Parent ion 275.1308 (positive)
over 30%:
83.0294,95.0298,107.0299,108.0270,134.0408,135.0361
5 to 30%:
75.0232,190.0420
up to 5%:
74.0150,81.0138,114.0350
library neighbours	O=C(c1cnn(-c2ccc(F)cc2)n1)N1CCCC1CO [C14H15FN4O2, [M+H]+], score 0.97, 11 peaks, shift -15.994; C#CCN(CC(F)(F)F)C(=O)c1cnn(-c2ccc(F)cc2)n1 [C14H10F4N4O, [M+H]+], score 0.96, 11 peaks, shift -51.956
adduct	[M+H]+
formula	C14H15FN4O
precursor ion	C14H16FN4O+
fragments	190.0420 C9H5FN3O+, 95.0298 C6H4F+, 75.0232 C6H3+
groups	amide; benzene ring; piperidine; aryl fluoride
smiles	O=C(c1cnn(-c2ccc(F)cc2)n1)N1CCCCC1
name	1-[2-(4-fluorophenyl)-2H-1,2,3-triazole-4-carbonyl]piperidine
instrument	Bruker timsTOF Pro 2
collision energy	60 eV
ccs	161.8
